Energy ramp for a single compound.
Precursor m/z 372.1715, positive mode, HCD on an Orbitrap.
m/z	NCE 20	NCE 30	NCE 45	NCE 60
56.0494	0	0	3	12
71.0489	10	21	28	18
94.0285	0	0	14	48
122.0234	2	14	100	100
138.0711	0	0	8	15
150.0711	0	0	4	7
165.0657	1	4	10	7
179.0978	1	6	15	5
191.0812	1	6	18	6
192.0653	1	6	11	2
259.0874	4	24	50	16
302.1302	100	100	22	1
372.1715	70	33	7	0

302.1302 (C16H17FN3O2+) dominates at low energy and 122.0234 (C6H4NO2+) at high energy.
1. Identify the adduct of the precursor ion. [M+H]+
2. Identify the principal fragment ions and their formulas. 302.1302 C16H17FN3O2+, 192.0653 C10H10NO3+, 191.0812 C10H11N2O2+, 179.0978 C10H12FN2+, 165.0657 C8H9N2O2+, 138.0711 C8H9FN+, 122.0234 C6H4NO2+, 94.0285 C5H4NO+
3. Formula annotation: C20H22FN3O3
4. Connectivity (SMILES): O=C(c1ccnc(OC2CCOC2)c1)N1CCN(c2ccc(F)cc2)CC1
